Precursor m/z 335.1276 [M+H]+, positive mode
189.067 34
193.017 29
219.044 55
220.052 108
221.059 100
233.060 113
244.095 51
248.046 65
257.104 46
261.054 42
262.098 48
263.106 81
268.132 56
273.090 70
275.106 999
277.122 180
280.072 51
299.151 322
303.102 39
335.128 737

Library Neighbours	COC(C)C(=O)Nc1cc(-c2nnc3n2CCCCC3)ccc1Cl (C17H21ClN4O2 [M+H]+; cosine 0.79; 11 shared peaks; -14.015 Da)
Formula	C16H19ClN4O2
Fragments	299.151 C16H19N4O2+, 277.122 C14H18ClN4+, 275.106 C14H16ClN4+
Rdbe	9
Groups	amide, methoxy, benzene ring, aryl chloride
Smiles	COCC(=O)Nc1cc(-c2nnc3n2CCCCC3)ccc1Cl
Name	N-(2-chloro-5-{5H,6H,7H,8H,9H-[1,2,4]triazolo[4,3-a]azepin-3-yl}phenyl)-2-methoxyacetamide
Instrument	Bruker timsTOF Pro 2
Collision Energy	40 eV
Ccs	179.1
